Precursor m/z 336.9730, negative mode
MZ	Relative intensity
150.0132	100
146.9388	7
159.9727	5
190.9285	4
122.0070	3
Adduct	[M-H]-
Candidate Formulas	C10H9Cl2FN4O2S (-1.3 ppm), C13H4F2N2O5S (-1.8 ppm), C13H8Cl2N4OS (+2.0 ppm), C8H16ClO6PS2 (-3.5 ppm); 57 CHNOPSFCl formulas within 5 ppm
Formula	C13H8Cl2N4OS
Precursor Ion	C13H7Cl2N4OS-
Name	BTdCPU
Smiles	O=C(Nc1ccc(Cl)c(Cl)c1)Nc1ccc2nnsc2c1
Instrument	Orbitrap ID-X
Collision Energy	20% (normalized)
